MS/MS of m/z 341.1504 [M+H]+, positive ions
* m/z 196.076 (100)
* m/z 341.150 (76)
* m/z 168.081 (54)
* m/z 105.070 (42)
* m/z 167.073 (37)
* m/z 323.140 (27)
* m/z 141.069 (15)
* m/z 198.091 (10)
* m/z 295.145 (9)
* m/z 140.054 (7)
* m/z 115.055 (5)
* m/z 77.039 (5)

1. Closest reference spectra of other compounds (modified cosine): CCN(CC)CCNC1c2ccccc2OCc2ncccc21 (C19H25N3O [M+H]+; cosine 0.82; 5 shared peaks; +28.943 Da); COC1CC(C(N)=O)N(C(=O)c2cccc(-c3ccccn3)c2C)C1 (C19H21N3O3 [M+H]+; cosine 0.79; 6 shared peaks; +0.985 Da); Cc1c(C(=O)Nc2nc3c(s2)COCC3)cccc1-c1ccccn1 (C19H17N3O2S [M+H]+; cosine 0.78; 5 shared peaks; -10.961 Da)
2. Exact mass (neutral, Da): 340.1423
3. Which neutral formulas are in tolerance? C19H20N2O4 (+2.4 ppm), C14H21ClN6O2 (+4.9 ppm), C11H25ClN6O2S (-5.0 ppm), C13H25ClN2O6 (+8.8 ppm); 62 CHNOPSFCl formulas within 10 ppm
4. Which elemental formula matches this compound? C19H20N2O4
5. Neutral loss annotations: H2O (water) to 323.140
6. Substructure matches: carboxylic acid; amide; benzene ring; pyridine
7. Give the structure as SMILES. O=C(O)c1ccc(C(=O)N(CCc2ccccc2)C2CCOC2)cn1
8. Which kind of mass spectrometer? Bruker timsTOF Pro 2
9. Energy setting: 20/40/60 eV combined
10. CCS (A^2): 178.3
